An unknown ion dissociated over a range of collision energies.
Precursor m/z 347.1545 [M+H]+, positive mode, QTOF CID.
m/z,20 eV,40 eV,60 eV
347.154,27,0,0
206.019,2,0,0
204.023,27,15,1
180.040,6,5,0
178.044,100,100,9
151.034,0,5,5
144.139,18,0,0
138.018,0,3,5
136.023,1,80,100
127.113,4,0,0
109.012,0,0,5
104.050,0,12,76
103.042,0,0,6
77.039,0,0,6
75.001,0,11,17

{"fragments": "204.023 C9H6N3OS+, 178.044 C8H8N3S+, 144.139 C8H18NO+", "formula": "C17H22N4O2S", "smiles": "CCC(NC(=O)Nc1nc(-c2ccccc2)ns1)C1CCOCC1"}
